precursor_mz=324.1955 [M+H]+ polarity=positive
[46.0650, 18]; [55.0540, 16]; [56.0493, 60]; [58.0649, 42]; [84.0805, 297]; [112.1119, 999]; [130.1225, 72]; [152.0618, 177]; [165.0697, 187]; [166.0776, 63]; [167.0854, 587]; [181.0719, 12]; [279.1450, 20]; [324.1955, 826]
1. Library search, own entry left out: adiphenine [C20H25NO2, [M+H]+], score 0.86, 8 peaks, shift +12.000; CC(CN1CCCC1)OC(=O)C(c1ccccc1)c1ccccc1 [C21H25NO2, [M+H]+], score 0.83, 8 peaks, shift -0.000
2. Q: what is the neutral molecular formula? C21H25NO2
3. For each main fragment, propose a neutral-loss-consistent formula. 167.0854 C13H11+; 112.1119 C7H14N+; 84.0805 C5H10N+
4. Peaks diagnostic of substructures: 84.0805 = tetrahydropyridinium (piperidine type)
5. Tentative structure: CCN1CCCC(OC(=O)C(c2ccccc2)c2ccccc2)C1
6. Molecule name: piperidolate
7. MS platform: Orbitrap ID-X
8. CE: stepped or merged NCE 20/30/60
